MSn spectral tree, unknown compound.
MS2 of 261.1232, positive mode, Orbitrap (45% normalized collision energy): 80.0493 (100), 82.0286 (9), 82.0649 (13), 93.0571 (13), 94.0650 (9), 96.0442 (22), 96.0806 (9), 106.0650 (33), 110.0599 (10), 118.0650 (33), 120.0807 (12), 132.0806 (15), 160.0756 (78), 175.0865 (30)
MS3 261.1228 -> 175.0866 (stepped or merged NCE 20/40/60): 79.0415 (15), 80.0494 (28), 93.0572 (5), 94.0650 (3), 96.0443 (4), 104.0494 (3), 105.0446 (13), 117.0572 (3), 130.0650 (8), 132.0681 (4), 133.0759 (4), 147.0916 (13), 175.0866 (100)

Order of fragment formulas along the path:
C14H17N2O3+ -(C4H6O2)-> C10H11N2O+
Which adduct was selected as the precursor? [M+H]+
Which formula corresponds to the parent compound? C14H16N2O3
Structure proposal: O=C(O)C1CCC(=O)N(C2CC2)C1c1ccncc1
